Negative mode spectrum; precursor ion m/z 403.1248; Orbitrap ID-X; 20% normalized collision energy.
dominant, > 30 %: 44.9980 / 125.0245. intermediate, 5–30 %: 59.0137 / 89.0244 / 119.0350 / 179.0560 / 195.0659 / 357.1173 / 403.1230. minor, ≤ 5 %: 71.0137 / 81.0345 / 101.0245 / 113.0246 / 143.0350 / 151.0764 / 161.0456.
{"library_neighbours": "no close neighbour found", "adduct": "[M+HCOO]-", "formula": "C16H22O9", "diagnostic_ions": "113.0246 = hexuronic-acid or hexose ring fragment; 59.0137 = acetate or sugar cross-ring ion", "class": "Organic oxygen compounds > Organooxygen compounds > Carbohydrates and carbohydrate conjugates", "np_class": "Terpenoids; Monoterpenoids; Secoiridoid monoterpenoids", "smiles": "C=CC1C(OC2OC(CO)C(O)C(O)C2O)OC=C2C(=O)OCCC21", "name": "Sweroside", "reported_from": "Swertia japonica, Lonicera japonica, Gentiana lutea and 73 more"}
